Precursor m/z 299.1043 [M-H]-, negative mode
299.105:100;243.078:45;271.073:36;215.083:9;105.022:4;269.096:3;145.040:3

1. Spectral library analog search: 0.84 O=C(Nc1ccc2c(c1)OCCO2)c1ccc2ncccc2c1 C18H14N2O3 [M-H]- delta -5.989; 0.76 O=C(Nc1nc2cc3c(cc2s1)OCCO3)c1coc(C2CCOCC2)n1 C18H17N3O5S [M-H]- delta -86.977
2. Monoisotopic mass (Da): 300.1110
3. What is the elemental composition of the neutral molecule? C16H16N2O4
4. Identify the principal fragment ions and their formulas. 271.073 C14H11N2O4-; 243.078 C13H11N2O3-; 215.083 C12H11N2O2-
5. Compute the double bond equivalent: 10
6. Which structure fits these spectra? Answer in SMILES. C(=O)(OCC1CC1)c1cc(-c2ccc3c(c2)OCCO3)n[nH]1
7. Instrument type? Bruker timsTOF Pro 2
8. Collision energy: 20/40/60 eV combined
